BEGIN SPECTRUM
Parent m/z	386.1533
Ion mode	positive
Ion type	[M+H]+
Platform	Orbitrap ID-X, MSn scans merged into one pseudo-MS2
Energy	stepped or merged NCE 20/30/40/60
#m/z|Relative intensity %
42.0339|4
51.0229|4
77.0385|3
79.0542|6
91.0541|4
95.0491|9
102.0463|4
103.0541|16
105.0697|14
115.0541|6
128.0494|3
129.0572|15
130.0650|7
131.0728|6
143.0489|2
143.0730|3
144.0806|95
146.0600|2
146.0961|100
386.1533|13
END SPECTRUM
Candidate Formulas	C20H23N3O3S (0.0 ppm), C17H27ClF3NOS (+1.6 ppm), C9H23ClF3N7O4 (+2.1 ppm), C11H24ClN7O6 (-4.2 ppm); 54 CHNOPSFCl formulas within 5 ppm
Formula	C20H23N3O3S
Fragments	146.0961 C10H12N+, 144.0806 C10H10N+, 129.0572 C9H7N+, 105.0697 C8H9+, 103.0541 C8H7+
Groups	amide; tertiary amine; sulfonamide; benzene ring
Smiles	CN1Cc2ccccc2C(NC(=O)c2cc3c(c(S(N)(=O)=O)c2)CCC3)C1
Name	N-(2-methyl-1,2,3,4-tetrahydroisoquinolin-4-yl)-7-sulfamoyl-2,3-dihydro-1H-indene-5-carboxamide
